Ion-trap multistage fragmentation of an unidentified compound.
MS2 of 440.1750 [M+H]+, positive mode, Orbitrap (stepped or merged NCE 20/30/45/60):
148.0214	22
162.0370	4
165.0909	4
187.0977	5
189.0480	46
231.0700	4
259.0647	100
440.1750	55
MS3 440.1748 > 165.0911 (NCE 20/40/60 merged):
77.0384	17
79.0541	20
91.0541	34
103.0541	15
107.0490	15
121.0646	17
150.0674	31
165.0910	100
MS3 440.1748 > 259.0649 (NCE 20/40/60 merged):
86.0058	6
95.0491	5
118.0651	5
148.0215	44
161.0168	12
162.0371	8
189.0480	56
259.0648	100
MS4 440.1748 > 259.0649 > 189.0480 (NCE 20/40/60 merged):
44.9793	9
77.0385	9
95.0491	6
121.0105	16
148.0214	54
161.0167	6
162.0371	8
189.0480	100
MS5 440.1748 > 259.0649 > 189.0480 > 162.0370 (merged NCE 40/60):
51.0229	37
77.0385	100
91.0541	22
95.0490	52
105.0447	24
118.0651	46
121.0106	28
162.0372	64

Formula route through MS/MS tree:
C22H26N5O3S+ -(C12H13N5OS)-> C10H13O2+
C22H26N5O3S+ -(C10H15NO2)-> C12H11N4OS+
Formula: C22H25N5O3S
Smiles: COc1ccc(CCNC(=O)CSc2nnc3n2CCN3c2ccccc2)cc1OC
